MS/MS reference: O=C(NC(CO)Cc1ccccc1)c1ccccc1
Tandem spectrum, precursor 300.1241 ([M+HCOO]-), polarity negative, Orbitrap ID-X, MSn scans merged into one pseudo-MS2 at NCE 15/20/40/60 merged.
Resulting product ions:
mass: 41.9984; relInt: 25
mass: 44.9978; relInt: 34
mass: 120.0454; relInt: 100
mass: 254.1172; relInt: 23
